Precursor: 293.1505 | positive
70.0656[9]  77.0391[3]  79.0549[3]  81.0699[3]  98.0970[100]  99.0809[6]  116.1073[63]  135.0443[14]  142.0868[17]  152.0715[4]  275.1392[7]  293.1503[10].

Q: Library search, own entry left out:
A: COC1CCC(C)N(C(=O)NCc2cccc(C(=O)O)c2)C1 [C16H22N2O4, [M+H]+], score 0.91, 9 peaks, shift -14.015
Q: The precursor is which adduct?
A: [M+H]+
Q: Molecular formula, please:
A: C15H20N2O4
Q: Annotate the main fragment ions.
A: 275.1392 C15H19N2O3+, 152.0715 C8H10NO2+, 142.0868 C7H12NO2+, 135.0443 C8H7O2+, 116.1073 C6H14NO+, 99.0809 C6H11O+, 98.0970 C6H12N+, 70.0656 C4H8N+
Q: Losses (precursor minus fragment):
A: H2O (water) to 275.1392
Q: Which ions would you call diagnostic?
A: 77.0391 = phenyl
Q: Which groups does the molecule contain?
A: carboxylic acid, alcohol, urea, benzene ring, piperidine
Q: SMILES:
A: OC(=O)c1cccc(CNC(=O)N2CCCC(O)C2C)c1
Q: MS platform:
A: Bruker timsTOF Pro 2
Q: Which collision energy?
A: stepped 20/40/60 eV
Q: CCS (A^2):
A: 163.2
